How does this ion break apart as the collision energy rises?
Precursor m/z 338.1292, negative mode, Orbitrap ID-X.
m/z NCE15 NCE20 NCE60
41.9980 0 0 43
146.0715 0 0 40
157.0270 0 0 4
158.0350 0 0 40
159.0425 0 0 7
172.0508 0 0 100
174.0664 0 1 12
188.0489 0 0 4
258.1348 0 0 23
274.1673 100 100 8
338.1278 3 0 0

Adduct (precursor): [M-H]-. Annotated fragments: 274.1673 C14H20N5O-, 258.1348 C13H16N5O-, 146.0715 C8H8N3-, 41.9980 CNO-. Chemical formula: C14H21N5O3S. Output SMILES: c12cc(NC(=O)N3CCN(C)CC3)ccc1N(C)S(=O)(=O)N2C.
